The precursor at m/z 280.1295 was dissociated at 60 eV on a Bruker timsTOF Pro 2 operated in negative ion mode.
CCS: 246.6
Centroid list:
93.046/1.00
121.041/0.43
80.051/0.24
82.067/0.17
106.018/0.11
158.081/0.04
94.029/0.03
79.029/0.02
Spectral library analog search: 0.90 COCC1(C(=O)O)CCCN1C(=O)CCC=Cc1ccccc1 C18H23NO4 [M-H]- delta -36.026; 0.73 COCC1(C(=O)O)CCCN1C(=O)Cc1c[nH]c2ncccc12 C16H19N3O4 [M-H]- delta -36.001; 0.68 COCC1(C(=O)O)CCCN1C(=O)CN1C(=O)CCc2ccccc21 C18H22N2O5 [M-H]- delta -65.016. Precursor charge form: [M-H]-. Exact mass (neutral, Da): 281.1376. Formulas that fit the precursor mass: C13H19N3O4 (-2.8 ppm), C12H22F2NO2P (+4.1 ppm), C10H20FN3O5 (-6.8 ppm), C11H24FN3S2 (-9.9 ppm); 18 CHNOPSFCl formulas within 10 ppm. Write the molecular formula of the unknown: C13H19N3O4. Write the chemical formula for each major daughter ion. 121.041 C6H5N2O-, 106.018 C5H2N2O-, 93.046 C5H5N2-, 82.067 C5H8N-, 80.051 C5H6N-. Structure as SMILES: COCC1(C(=O)O)CCCN1C(=O)Cc1ccnn1C.
